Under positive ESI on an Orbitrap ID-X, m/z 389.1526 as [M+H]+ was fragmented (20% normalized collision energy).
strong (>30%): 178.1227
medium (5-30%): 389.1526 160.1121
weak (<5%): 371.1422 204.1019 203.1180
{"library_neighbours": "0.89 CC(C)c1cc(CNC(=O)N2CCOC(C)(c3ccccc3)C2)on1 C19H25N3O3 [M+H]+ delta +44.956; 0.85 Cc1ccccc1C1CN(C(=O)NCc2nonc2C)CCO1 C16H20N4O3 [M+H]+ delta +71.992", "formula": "C20H24N2O4S", "fragments": "203.1180 C12H15N2O+; 178.1227 C11H16NO+; 160.1121 C11H14N+", "smiles": "c1(C2CN(C(=O)NCc3ccc(S(C)(=O)=O)cc3)CC(C)O2)ccccc1"}
